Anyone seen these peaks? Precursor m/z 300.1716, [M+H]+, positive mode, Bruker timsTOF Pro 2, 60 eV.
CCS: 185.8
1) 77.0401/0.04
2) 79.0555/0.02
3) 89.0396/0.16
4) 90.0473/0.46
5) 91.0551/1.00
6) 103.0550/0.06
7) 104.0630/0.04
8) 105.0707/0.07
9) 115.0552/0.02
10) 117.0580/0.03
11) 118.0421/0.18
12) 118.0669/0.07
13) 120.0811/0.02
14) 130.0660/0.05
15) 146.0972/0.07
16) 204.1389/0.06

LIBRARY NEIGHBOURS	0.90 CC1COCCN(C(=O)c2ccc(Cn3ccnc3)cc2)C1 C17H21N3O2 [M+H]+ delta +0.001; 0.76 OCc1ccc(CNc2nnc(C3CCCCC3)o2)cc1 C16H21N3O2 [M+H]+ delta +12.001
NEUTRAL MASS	299.1634
FORMULA	C17H21N3O2
FRAGMENTS	146.0972 C10H12N+; 118.0669 C8H8N+; 91.0551 C7H7+; 90.0473 C7H6+; 89.0396 C7H5+
DIAGNOSTIC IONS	91.0551 = benzyl/tropylium, 77.0401 = phenyl
SMILES	CC1CN(C(=O)c2ccc(Cn3ccnc3)cc2)CC(C)O1
NAME	4-{4-[(1H-imidazol-1-yl)methyl]benzoyl}-2,6-dimethylmorpholine
